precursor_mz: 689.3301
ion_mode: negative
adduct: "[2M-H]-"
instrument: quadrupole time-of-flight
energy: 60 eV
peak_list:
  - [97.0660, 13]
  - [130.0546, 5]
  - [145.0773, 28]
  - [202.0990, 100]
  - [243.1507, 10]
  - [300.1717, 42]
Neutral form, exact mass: 345.1689
Best-fit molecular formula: C18H23N3O4
SMILES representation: CNC(=O)Cn1ccc2ccc(NC(=O)C(C(=O)O)C(C)(C)C)cc21
